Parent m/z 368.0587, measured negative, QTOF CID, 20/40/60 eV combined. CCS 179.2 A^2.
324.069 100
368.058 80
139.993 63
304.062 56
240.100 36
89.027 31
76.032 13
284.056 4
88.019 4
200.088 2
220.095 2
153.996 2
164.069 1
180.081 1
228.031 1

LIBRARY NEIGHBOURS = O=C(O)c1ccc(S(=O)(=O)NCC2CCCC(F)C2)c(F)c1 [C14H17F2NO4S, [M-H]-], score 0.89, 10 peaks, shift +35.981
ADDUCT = [M-H]-
FORMULA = C14H15F4NO4S
NEUTRAL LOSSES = CO2 (carbon dioxide) to 324.069
SMILES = O=C(O)c1ccc(S(=O)(=O)NC2CCCCC2C(F)(F)F)c(F)c1
NAME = 3-fluoro-4-{[2-(trifluoromethyl)cyclohexyl]sulfamoyl}benzoic acid
